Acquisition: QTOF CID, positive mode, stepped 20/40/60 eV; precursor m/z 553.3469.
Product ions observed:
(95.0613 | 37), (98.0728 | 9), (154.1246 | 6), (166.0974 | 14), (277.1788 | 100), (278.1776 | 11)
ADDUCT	[2M+H]+
NEUTRAL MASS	276.1699
FORMULA	C13H20N6O
FRAGMENTS	277.1788 C13H21N6O+; 166.0974 C8H12N3O+; 98.0728 C4H8N3+; 95.0613 C5H7N2+
SMILES	Cc1cc(NC(=O)NCCc2cn[nH]c2)nn1C(C)C
